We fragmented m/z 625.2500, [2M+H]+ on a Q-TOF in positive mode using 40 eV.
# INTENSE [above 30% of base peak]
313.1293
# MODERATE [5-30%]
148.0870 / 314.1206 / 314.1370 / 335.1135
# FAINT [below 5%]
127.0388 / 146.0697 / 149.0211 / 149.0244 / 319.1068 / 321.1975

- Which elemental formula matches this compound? C16H16N4O3
- MS2 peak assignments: 313.1293 C16H17N4O3+, 148.0870 C8H10N3+
- SMILES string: Nc1ccc(C2CCCN2C(=O)c2ccc3c(c2)OCO3)nn1
